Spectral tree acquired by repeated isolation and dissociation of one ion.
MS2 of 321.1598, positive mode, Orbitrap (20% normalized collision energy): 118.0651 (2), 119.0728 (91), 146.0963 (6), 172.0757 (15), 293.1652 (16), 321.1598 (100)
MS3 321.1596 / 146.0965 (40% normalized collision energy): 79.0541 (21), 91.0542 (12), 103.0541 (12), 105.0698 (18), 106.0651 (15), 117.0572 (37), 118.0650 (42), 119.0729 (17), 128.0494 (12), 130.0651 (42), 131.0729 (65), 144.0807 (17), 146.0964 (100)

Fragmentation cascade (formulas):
C20H21N2O2+, minus C10H9NO2 gives C10H12N+
- What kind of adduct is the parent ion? [M+H]+
- Suggest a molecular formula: C20H20N2O2
- SMILES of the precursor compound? CCc1ccccc1N1C(=O)CC(N2CCc3ccccc32)C1=O
